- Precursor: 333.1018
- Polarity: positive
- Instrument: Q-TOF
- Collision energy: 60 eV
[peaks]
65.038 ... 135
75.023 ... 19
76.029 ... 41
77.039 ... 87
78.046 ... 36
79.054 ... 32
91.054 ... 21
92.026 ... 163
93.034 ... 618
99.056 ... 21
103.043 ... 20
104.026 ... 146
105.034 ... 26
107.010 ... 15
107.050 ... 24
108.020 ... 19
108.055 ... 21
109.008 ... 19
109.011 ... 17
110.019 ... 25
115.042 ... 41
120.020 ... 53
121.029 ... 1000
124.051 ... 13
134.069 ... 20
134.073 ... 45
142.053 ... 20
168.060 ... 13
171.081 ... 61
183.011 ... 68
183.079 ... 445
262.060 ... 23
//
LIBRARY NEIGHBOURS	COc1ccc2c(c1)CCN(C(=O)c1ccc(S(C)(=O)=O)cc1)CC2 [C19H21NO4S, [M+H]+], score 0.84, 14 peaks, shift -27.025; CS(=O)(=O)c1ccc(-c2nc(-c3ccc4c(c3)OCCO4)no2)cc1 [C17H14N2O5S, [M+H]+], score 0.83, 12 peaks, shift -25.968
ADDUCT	[M+H]+
CANDIDATE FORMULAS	C15H16N4O3S (+0.6 ppm), C12H20ClF3N2OS (+2.5 ppm), C10H17ClN8OS (+3.2 ppm); 79 CHNOPSFCl formulas within 10 ppm
FORMULA	C15H16N4O3S
FRAGMENTS	183.011 C8H7O3S+, 120.020 C5H2N3O+, 104.026 C5H2N3+, 92.026 C4H2N3+, 77.039 C6H5+
SMILES	Cc1cc(NC(=O)c2ccc(S(C)(=O)=O)cc2)n(CCC#N)n1
